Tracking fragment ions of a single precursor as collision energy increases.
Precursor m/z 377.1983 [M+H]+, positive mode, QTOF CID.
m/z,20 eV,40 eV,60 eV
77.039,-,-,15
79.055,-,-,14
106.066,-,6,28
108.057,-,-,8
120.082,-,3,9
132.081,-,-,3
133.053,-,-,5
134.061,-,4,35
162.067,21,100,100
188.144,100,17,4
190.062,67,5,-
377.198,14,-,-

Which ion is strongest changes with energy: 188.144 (C13H18N+) at the low end, 162.067 (C8H8N3O+) at the high end.
- Write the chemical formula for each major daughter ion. 190.062 C9H8N3O2+, 188.144 C13H18N+, 162.067 C8H8N3O+, 134.061 C8H8NO+, 106.066 C7H8N+, 79.055 C6H7+, 77.039 C6H5+
- What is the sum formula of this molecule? C22H24N4O2
- Deduced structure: Cc1[nH]c2ccnn2c(=O)c1CC(=O)N1c2ccccc2C2(C)CCCCC12
